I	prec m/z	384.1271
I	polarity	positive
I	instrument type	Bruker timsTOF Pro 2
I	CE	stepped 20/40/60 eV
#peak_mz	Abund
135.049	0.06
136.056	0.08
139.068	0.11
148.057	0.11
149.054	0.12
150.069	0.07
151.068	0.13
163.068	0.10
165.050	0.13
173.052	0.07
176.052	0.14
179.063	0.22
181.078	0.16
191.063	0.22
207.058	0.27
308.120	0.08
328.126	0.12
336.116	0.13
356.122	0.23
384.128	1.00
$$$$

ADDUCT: [M+H]+
PRECURSOR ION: C19H16F2N5O2+
FRAGMENTS: 207.058 C10H8FN2O2+, 150.069 C9H9FN+
FORMULA: C19H15F2N5O2
RDBE: 14
SMILES: c1c(F)ccc(-n2cc(C(=O)Nc3cc4c(cc3F)NC(=O)CC4)nn2)c1C
